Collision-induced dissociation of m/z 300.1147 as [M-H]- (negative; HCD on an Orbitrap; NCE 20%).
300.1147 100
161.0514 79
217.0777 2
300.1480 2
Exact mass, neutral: 301.1227. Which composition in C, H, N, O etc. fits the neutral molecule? C16H16FN3O2. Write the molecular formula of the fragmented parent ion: C16H15FN3O2-. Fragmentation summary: 161.0514 C9H6FN2-. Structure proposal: CC(C(=O)Nc1cnc2c(F)cccc2c1)C1CCC(=O)N1.
